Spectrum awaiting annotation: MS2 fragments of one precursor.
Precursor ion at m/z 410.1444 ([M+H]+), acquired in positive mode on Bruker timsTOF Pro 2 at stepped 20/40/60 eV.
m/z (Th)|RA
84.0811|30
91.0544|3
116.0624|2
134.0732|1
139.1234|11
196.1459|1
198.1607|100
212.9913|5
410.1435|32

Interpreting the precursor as [M+H]+ gives M = 410.1444 - 1.0073, i.e. 409.1371 Da.
Elemental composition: C19H28BrN3O2, +1.6 ppm, RDBE 7.
Identify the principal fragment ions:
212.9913 C9H10BrO+, loss of C10H19N3O
198.1607 C10H20N3O+, loss of C9H9BrO
139.1234 C8H15N2+, loss of C11H14BrNO2
91.0544 C7H7+, loss of C12H22BrN3O2
84.0811 C5H10N+, loss of C14H19BrN2O2; tetrahydropyridinium (piperidine type)
Possible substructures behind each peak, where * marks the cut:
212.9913 *C(C)(CO)c1ccc(Br)cc1
198.1607 *N1CCN(C2CCCN(C)C2=O)CC1
The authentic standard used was 3-{4-[2-(4-bromophenyl)-1-hydroxypropan-2-yl]piperazin-1-yl}-1-methylpiperidin-2-one, C19H28BrN3O2, SMILES CN1CCCC(N2CCN(C(C)(CO)c3ccc(Br)cc3)CC2)C1=O.
